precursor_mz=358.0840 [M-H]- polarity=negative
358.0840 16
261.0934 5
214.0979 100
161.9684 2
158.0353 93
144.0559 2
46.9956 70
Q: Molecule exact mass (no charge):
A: 359.0915
Q: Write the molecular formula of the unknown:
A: C15H16F3N3O2S
Q: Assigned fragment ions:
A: 214.0979 C12H12N3O-; 158.0353 C8H4N3O-; 46.9956 CH3S-
Q: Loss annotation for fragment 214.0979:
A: C3H3F3OS
Q: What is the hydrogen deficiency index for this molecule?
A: 8
Q: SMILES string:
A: CSCC(C)(C)C(=O)Nc1ccc(-c2noc(C(F)(F)F)n2)cc1
Q: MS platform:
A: Orbitrap ID-X
Q: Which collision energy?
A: 30% (normalized)
